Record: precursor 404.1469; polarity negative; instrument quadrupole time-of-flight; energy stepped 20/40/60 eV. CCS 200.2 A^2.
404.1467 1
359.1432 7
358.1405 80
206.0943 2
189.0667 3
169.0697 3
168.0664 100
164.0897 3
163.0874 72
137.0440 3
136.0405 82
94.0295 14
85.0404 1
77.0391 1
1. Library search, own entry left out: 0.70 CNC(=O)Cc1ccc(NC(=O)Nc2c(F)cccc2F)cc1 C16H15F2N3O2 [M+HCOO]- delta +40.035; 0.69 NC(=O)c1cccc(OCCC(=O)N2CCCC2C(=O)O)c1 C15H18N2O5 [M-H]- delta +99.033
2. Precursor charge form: [M+HCOO]-
3. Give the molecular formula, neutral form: C18H21N3O5
4. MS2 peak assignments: 358.1405 C18H20N3O5-; 168.0664 C8H10NO3-; 163.0874 C9H11N2O-; 136.0405 C7H6NO2-
5. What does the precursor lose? CH2O2 (formic acid from the adduct) to 358.1405
6. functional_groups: ester, amide, methoxy, urea, benzene ring, furan
7. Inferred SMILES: COC(=O)c1cc(CNC(=O)NCCNC(=O)c2ccccc2)oc1C
